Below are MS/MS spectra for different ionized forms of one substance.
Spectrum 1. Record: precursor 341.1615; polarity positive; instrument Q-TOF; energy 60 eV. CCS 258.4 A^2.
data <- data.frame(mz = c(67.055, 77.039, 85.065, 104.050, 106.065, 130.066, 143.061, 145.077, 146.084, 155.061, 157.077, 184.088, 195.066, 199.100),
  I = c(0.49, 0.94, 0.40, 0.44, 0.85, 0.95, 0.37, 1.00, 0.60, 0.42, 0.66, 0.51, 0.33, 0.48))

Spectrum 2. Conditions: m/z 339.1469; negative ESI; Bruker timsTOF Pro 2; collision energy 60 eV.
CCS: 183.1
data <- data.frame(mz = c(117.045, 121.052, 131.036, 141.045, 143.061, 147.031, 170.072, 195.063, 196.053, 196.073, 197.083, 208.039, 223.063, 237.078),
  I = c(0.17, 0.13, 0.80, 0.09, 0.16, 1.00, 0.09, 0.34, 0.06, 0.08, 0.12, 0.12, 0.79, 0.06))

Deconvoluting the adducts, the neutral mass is 340.1542 from 341.1615 as [M+H]+, 340.1542 from 339.1469 as [M-H]-.
1. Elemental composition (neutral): C18H20N4O3
2. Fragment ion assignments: from the [M+H]+ precursor, 199.100 C11H11N4+; 184.088 C11H10N3+; 157.077 C10H9N2+; 77.039 C6H5+; 67.055 C5H7+
3. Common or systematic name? N-(3-cyano-4-methyl-1-phenyl-1H-pyrazol-5-yl)-2-[(oxolan-2-yl)methoxy]acetamide
4. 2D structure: Cc1c(C#N)nn(-c2ccccc2)c1NC(=O)COCC1CCCO1
